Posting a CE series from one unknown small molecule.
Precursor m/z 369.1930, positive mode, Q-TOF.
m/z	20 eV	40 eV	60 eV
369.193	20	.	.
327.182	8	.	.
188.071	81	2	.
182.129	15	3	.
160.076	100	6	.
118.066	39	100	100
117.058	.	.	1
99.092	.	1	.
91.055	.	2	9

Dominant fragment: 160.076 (C10H10NO+) at low energy, 118.066 (C8H8N+) at high energy.
adduct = [M+H]+
formula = C20H24N4O3
smiles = CC(=O)N1c2ccccc2CC1C(=O)N1CCN(Cc2cc(C)no2)CC1
